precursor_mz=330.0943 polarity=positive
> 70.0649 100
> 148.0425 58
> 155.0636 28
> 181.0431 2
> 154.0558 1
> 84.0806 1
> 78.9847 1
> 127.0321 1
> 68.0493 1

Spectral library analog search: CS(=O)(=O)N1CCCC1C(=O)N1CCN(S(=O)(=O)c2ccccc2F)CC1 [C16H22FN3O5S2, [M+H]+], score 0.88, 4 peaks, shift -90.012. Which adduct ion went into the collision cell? [M+H]+. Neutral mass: 329.0868. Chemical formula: C13H19N3O3S2. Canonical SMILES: CS(=O)(=O)N1CCCC1C(=O)Nc1nc2c(s1)CCCC2. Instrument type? Orbitrap ID-X. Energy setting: NCE 60%.
